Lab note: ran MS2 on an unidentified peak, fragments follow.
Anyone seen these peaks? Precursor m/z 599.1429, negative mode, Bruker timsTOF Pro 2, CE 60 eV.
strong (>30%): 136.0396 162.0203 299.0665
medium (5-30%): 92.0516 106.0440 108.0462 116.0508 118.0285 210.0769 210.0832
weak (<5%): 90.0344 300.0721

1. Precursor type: [2M-H]-
2. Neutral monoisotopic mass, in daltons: 300.0746
3. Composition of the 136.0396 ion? C7H6NO2-
4. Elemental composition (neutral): C15H12N2O5
5. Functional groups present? carboxylic acid, amide, nitro, benzene ring
6. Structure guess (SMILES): Cc1cc(C(=O)Nc2cccc(C(=O)O)c2)ccc1[N+](=O)[O-]
